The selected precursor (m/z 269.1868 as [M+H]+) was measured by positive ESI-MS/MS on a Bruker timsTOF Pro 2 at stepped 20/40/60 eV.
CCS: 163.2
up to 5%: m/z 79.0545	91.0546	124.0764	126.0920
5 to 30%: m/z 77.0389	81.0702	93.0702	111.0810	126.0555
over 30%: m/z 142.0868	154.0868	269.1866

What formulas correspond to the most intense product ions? 154.0868 C8H12NO2+; 142.0868 C7H12NO2+; 126.0555 C6H8NO2+; 111.0810 C7H11O+; 93.0702 C7H9+. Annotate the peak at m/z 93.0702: C7H9+. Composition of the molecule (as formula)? C14H24N2O3. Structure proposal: COCC1CCN(C(=O)N2CCC3(CCOC3)C2)C1.
